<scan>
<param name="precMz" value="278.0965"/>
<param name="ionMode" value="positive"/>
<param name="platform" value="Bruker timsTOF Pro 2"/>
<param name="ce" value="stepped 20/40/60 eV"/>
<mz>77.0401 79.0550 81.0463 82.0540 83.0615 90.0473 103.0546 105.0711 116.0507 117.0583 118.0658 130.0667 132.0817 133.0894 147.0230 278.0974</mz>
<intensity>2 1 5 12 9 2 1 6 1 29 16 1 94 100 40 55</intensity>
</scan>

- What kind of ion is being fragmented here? [M+H]+
- Composition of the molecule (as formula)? C13H15N3O2S
- Canonical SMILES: Cc1cccc2c1CCN2S(=O)(=O)c1cnn(C)c1
